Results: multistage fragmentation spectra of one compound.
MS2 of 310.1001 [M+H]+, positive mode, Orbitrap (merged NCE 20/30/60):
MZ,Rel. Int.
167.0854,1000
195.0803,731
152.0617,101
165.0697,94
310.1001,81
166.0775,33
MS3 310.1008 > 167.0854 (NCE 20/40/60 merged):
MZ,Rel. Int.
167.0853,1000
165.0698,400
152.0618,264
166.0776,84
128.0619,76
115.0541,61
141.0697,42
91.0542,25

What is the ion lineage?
C17H16N3OS+ -(C4H5N3OS)-> C13H11+
- Give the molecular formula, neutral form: C17H15N3OS
- Connectivity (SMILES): Cn1cnnc1SCc1ccc(C(=O)c2ccccc2)cc1
- Give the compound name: (4-{[(4-methyl-4H-1,2,4-triazol-3-yl)sulfanyl]methyl}phenyl)(phenyl)methanone
